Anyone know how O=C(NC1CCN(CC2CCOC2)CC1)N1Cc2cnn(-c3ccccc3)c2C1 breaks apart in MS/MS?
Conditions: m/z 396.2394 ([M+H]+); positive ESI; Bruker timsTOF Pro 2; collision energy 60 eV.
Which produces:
```text
70.066 ... 155 (C4H8N+)
96.081 ... 147 (C6H10N+)
98.097 ... 1000 (C6H12N+)
115.055 ... 209
130.065 ... 217
139.087 ... 703 (C7H11N2O+)
142.065 ... 294 (C10H8N+)
156.069 ... 160 (C10H8N2+)
157.076 ... 247 (C10H9N2+)
167.061 ... 155 (C11H7N2+)
169.076 ... 701 (C11H9N2+)
212.082 ... 299 (C12H10N3O+)
```
